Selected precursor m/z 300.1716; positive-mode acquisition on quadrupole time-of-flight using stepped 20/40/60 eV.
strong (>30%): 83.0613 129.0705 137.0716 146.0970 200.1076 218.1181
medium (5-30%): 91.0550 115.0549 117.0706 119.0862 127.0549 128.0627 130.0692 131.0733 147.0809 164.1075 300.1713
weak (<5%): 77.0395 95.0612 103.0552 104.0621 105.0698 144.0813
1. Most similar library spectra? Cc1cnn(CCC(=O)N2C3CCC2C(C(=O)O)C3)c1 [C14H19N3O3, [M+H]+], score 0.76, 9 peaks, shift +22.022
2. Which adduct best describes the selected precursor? [M+H]+
3. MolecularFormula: C17H21N3O2
4. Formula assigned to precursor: C17H22N3O2+
5. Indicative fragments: 91.0550 = benzyl/tropylium
6. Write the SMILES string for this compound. Cc1cnn(CCC(=O)N2CCc3ccccc3C2CO)c1
